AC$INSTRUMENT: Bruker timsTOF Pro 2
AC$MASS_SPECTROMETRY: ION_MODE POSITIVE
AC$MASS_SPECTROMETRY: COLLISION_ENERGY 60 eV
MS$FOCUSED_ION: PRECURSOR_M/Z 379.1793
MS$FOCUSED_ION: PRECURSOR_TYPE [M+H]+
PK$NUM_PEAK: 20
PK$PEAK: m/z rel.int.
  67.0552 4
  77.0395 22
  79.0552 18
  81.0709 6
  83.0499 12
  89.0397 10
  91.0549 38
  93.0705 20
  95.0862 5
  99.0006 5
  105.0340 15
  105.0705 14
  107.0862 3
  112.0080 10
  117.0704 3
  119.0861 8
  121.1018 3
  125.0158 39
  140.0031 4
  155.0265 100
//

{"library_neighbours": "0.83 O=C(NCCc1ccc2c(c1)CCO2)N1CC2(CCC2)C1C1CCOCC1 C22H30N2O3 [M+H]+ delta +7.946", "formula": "C20H27ClN2O3", "fragments": "155.0265 C8H8ClO+; 125.0158 C7H6Cl+; 93.0705 C7H9+; 91.0549 C7H7+; 77.0395 C6H5+", "diagnostic_ions": "125.0158 = chlorobenzyl; 91.0549 = benzyl/tropylium; 77.0395 = phenyl", "smiles": "COc1cc(CNC(=O)N2CC3(CCC3)C2C2CCOCC2)ccc1Cl"}
